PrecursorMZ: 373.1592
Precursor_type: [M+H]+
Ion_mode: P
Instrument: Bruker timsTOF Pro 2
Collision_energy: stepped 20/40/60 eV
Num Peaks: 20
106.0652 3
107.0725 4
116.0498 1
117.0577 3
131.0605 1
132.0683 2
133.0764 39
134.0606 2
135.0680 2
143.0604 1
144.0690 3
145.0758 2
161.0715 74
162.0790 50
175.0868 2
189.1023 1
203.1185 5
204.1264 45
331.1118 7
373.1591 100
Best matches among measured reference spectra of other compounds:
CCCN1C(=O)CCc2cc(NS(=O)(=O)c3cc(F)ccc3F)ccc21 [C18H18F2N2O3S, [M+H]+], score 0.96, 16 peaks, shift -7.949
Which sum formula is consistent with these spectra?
C20H24N2O3S
Formula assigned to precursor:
C20H25N2O3S+
In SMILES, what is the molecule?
CCCN1C(=O)CCc2cc(NS(=O)(=O)c3ccc(C)c(C)c3)ccc21
